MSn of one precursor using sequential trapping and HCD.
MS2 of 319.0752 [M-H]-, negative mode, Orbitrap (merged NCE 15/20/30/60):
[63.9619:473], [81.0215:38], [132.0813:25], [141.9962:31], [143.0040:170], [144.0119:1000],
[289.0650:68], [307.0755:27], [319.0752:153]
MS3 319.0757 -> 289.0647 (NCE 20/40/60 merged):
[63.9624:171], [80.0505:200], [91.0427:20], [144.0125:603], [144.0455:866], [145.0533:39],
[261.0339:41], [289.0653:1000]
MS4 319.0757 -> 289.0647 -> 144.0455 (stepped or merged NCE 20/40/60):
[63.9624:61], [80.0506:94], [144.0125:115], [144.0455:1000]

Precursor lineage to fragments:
C15H15N2O4S- -(CH2O)-> C14H13N2O3S-
- Molecular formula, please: C15H16N2O4S
- Identify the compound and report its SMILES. Cn1cc(S(=O)(=O)N2CCCc3ccccc32)cc1C(=O)O
- Identified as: 1-methyl-4-(1,2,3,4-tetrahydroquinoline-1-sulfonyl)-1H-pyrrole-2-carboxylic acid
